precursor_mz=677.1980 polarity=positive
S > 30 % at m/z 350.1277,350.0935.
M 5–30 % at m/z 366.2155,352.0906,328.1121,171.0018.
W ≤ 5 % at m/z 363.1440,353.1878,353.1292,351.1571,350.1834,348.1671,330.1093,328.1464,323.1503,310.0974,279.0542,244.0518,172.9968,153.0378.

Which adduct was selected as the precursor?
[2M+Na]+
Neutral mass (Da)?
327.1037
State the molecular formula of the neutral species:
C16H19ClFNO3
Enter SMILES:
Cc1cc(C(=O)N2CCCC(CCC(=O)O)C2)c(Cl)cc1F
Instrument:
Bruker timsTOF Pro 2
Which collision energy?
stepped 20/40/60 eV
Collision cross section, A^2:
245.2
